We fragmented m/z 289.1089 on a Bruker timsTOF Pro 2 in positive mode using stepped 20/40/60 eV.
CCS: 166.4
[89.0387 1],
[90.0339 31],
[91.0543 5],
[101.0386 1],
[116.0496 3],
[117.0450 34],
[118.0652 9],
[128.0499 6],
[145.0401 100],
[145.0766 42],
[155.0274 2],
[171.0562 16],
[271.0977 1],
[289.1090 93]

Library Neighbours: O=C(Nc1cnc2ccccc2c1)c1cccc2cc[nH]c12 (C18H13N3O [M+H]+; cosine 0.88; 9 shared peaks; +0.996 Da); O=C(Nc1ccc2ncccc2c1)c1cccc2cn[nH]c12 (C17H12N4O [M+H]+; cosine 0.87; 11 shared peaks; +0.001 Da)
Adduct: [M+H]+
Neutral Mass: 288.1011
Candidate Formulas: C10H18F2O7 (-1.5 ppm), C17H12N4O (+1.8 ppm), C8H21ClN4O3S (-2.3 ppm), C10H9FN10 (+7.1 ppm); 36 CHNOPSFCl formulas within 10 ppm
Formula: C17H12N4O
Fragments: 145.0766 C9H9N2+; 145.0401 C8H5N2O+; 117.0450 C7H5N2+
Smiles: O=C(Nc1cnc2ccccc2c1)c1cccc2cn[nH]c12
